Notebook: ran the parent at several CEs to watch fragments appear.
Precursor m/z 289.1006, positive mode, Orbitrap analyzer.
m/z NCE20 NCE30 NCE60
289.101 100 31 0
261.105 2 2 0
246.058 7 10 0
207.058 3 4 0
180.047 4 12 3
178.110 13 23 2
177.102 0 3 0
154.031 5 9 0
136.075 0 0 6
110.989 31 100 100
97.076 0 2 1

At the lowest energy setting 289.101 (C15H17N2O2S+) is the base peak; at the highest, 110.989 (C5H3OS+) is.
Adduct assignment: [M+H-H2O]+. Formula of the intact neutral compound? C15H18N2O3S. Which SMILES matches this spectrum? O=C(c1cccs1)N1CCN(CC(O)c2ccco2)CC1.
